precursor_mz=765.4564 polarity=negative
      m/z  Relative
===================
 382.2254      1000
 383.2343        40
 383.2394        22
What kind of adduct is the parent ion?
[2M-H]-
Exact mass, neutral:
383.2321
What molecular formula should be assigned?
C21H29N5O2
Annotated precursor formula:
C42H57N10O4-
MS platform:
Bruker timsTOF Pro 2
Collision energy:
20 eV
Collision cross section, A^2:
276.8
